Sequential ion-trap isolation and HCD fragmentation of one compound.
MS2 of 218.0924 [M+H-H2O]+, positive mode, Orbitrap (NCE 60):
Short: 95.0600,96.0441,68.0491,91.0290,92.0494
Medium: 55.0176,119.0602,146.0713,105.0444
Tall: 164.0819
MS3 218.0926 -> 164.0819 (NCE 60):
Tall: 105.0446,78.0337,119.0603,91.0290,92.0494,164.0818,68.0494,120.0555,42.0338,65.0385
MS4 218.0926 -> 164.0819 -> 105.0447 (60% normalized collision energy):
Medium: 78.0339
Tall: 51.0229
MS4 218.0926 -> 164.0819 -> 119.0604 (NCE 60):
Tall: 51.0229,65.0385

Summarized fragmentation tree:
C11H12N3O2+ -(C3H2O)-> C8H10N3O+ -(C2H5NO)-> C6H5N2+
C11H12N3O2+ -(C3H2O)-> C8H10N3O+ -(CH3NO)-> C7H7N2+
1. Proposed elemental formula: C11H13N3O3
2. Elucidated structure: Cc1cc(=O)n(CCC(=O)O)c2nn(C)cc12
